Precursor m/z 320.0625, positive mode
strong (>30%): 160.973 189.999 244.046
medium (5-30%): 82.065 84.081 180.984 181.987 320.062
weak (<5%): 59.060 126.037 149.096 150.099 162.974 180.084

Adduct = [M+H]+
Formula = C12H17NO5S2
Groups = carboxylic acid, sulfonamide, piperidine, thiophene
Smiles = Cc1ccsc1S(=O)(=O)N1CCC(OCC(=O)O)CC1
Instrument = Orbitrap ID-X
Collision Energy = 20% (normalized)
